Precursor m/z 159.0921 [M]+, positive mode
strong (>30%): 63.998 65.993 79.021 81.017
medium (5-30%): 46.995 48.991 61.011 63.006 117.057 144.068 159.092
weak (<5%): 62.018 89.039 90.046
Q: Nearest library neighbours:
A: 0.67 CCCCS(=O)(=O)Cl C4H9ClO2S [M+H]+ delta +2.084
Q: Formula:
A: C10H11N2+
Q: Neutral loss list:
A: CH3 (a methyl radical) to 144.068
Q: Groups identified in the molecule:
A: aniline nitrogen, benzene ring, pyridine
Q: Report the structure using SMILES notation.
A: [n+]1(C)cccc2c(N)cccc21
Q: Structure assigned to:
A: 5-amino-1-methylquinolinium
Q: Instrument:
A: Orbitrap ID-X, MSn scans merged into one pseudo-MS2
Q: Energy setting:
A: stepped or merged NCE 20/40/45/60
